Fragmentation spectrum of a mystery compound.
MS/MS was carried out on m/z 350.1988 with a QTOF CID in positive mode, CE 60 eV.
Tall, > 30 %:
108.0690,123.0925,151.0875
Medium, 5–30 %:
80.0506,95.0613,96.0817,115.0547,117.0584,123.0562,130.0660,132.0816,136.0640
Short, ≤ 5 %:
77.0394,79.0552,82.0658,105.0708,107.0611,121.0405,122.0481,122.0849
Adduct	[M+H]+
Formula	C20H23N5O
Groups	amide; benzene ring; pyrazole
Smiles	CCc1cc(CC(=O)N2CC(n3cccn3)Cc3ccccc32)n(C)n1
